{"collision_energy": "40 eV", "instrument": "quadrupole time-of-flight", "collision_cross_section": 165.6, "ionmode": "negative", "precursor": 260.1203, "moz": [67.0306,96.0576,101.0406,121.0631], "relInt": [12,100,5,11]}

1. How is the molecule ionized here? [M-H]-
2. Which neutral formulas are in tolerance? C14H16FN3O (-0.6 ppm), C6H18ClF2N7 (-1.7 ppm), C11H17F2N3O2 (-5.0 ppm); 12 CHNOPSFCl formulas within 10 ppm
3. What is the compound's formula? C14H16FN3O
4. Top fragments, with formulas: 67.0306 C3H3N2-
5. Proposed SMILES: CCC(C(=O)NCc1ncc[nH]1)c1ccc(F)cc1
